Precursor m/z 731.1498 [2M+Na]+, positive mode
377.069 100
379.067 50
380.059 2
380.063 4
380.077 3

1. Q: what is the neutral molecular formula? C16H19ClN2O3S
2. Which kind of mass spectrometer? Bruker timsTOF Pro 2
3. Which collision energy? 20 eV
4. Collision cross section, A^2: 265.1
